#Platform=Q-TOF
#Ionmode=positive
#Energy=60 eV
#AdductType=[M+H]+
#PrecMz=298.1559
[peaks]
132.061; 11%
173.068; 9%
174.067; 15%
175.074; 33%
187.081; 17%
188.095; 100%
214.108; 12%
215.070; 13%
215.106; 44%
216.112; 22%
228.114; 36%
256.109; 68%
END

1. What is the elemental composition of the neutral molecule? C17H19N3O2
2. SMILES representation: C=CCCC(=O)Nc1ccc2nc3n(c(=O)c2c1)CCCC3
